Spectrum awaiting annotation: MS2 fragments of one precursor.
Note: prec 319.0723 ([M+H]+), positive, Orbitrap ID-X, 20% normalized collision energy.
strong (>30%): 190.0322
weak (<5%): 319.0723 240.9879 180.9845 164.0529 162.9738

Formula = C13H13F3N2O2S
Smiles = Cc1ccc(-c2c[nH]cc2C(=O)NCC(O)C(F)(F)F)s1
